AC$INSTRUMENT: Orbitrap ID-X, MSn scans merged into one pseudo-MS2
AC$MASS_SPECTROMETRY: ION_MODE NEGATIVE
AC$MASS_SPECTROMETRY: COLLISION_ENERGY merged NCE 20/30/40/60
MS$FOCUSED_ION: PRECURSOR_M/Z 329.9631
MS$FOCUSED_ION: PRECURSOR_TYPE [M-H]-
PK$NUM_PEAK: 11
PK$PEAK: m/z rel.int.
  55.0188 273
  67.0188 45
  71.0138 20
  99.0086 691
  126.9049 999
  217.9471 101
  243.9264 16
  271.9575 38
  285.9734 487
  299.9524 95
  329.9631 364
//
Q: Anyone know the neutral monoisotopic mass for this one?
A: 330.9705
Q: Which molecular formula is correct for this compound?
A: C11H10INO3
Q: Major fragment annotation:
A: 285.9734 C10H9INO-, 217.9471 C6H5IN-, 126.9049 I-, 99.0086 C4H3O3-, 55.0188 C3H3O-
Q: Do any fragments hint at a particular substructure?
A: 126.9049 = iodide
Q: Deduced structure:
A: c1cc(N2CC(C(=O)O)CC2=O)ccc1I
